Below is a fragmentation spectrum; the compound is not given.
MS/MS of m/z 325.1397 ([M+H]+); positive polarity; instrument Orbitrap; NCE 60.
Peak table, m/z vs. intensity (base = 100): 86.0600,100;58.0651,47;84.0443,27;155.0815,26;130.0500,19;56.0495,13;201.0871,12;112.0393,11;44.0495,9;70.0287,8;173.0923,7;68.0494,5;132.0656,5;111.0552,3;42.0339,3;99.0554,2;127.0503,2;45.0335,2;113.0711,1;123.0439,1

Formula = C15H20N2O6
Smiles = C1(C(=O)O)CN(C(=O)NCCOc2ccc(OC)cc2)CCO1
